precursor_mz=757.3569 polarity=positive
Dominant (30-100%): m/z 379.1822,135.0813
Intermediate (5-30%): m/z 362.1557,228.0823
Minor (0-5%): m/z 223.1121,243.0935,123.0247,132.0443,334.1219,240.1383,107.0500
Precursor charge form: [2M+H]+
If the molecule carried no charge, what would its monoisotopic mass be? 378.1744
What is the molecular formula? C23H23FN2O2
Note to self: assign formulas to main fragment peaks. 379.1822 C23H24FN2O2+; 228.0823 C14H11FNO+; 223.1121 C16H15O+
Identify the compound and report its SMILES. CCOc1cccc(CNCc2cccc(NC(=O)c3ccc(F)cc3)c2)c1
Known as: N-[3-({[(3-ethoxyphenyl)methyl]amino}methyl)phenyl]-4-fluorobenzamide
Instrument: Bruker timsTOF Pro 2
CE: stepped 20/40/60 eV
CCS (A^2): 275.5
